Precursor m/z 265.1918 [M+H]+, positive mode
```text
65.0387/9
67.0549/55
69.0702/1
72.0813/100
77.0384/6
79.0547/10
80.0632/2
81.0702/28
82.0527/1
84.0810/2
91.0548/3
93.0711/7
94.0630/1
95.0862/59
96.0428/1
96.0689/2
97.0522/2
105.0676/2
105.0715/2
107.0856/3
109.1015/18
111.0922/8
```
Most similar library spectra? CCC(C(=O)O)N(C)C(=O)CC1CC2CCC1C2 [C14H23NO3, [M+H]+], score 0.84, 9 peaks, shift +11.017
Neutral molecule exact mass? 264.1838
Formula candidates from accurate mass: C15H24N2O2 (+2.8 ppm), C13H29O3P (-3.4 ppm), C12H28N2O2S (-9.9 ppm); 8 CHNOPSFCl formulas within 10 ppm
Formula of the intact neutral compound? C15H24N2O2
Determine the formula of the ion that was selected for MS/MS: C15H25N2O2+
Report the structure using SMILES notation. CC1(C)CNC(=O)C1NC(=O)CC1CC2CCC1C2
Instrument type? Bruker timsTOF Pro 2
Which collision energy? 60 eV
Collision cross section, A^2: 166.4
